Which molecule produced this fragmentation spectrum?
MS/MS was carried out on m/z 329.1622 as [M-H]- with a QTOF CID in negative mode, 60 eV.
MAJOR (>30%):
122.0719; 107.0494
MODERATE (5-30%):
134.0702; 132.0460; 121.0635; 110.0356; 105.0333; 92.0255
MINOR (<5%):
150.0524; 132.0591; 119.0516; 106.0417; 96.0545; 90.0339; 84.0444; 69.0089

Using [M-H]-, the arithmetic 329.1622 + 1.0073 gives 330.1695 Da for M.
With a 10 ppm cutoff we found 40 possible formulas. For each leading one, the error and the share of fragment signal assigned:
C17H22N4O3 +0.9 ppm, 98%
C14H23FN4O4 -2.6 ppm, 99%
C11H23N8O2P +4.0 ppm, 99%
C10H19FN10O2 +5.5 ppm, 99%
Both C17H22N4O3 and C14H23FN4O4 account for the product ions equally. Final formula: C17H22N4O3 (+0.9 ppm, RDBE 9).
Major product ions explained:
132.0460 C8H6NO-, loss of C9H15N3O2
122.0719 C6H8N3-, loss of C11H13NO3
110.0356 C4H4N3O-, loss of C13H17NO2
107.0494 C7H7O-, loss of C10H14N4O2
106.0417 C5H4N3-, loss of C12H17NO3
105.0333 C7H5O-, loss of C10H16N4O2
92.0255 C4H2N3-, loss of C13H19NO3
Explained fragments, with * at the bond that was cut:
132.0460 *NC(=O)c1ccc(C)cc1*
110.0356 *OC(*)c1nnc(C)[nH]1
92.0255 *C(*)c1nnc(C)[nH]1
With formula C17H22N4O3, the structure that explains the spectrum is c1(OC)cc(C)ccc1C(=O)NCC1CCOC1c1nnc(C)[nH]1.
